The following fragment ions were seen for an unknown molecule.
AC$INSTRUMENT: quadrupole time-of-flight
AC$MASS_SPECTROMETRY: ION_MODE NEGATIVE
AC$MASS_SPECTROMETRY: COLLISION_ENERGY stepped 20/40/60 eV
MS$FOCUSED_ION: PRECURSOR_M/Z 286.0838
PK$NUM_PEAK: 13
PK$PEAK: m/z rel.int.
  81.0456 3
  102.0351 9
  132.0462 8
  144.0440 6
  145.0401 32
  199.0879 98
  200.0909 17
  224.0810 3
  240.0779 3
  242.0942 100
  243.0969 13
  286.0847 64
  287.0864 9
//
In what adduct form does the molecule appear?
[M-H]-
Report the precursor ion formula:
C14H12N3O4-
What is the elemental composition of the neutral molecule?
C14H13N3O4
Does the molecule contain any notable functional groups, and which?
carboxylic acid; amide; benzene ring; pyrrolidine
Give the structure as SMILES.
O=C(O)C1CCCN1C(=O)c1n[nH]c(=O)c2ccccc12
Name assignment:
1-(4-oxo-3,4-dihydrophthalazine-1-carbonyl)pyrrolidine-2-carboxylic acid
